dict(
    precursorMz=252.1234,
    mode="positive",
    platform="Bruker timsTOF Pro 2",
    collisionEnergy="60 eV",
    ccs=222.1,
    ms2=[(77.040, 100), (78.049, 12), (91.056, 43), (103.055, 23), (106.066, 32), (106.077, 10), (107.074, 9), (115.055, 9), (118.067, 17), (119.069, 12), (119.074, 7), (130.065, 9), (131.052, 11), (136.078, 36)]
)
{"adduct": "[M+H]+", "formula": "C13H17NO4", "name": "5-(3-methoxypropanamido)-2,4-dimethylbenzoic acid", "smiles": "C(=O)(O)c1cc(NC(=O)CCOC)c(C)cc1C"}
